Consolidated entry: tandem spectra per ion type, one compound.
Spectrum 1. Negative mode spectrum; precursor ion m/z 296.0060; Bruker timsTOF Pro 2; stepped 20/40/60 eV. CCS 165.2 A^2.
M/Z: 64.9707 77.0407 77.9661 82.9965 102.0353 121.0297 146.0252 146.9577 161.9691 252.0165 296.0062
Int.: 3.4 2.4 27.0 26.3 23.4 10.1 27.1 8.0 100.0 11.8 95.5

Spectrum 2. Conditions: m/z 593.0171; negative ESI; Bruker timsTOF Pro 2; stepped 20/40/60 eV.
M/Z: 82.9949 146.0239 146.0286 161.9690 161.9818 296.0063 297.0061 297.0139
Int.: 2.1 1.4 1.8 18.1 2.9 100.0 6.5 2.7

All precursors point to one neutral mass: 297.0133 from 296.0060 as [M-H]-; 297.0122 from 593.0171 as [2M-H]-.
formula	C12H11NO4S2
fragments	from the [2M-H]- precursor, 296.0063 C12H10NO4S2-; 161.9690 C4H4NO2S2-
smiles	O=C(O)c1ccc(CNS(=O)(=O)c2cccs2)cc1
name	4-[(thiophene-2-sulfonamido)methyl]benzoic acid
